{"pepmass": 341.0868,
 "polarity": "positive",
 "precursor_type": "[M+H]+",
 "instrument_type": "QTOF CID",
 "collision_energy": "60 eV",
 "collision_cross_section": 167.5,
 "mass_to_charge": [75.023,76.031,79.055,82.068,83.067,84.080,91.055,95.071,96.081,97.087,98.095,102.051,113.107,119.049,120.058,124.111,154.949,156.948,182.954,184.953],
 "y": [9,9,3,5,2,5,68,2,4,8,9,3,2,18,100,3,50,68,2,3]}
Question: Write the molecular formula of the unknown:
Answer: C15H21BrN2O2
Question: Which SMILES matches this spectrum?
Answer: CC(Oc1cccc(Br)c1)C(=O)N1CCC(N)CC1C
Question: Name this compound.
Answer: 1-(4-amino-2-methylpiperidin-1-yl)-2-(3-bromophenoxy)propan-1-one
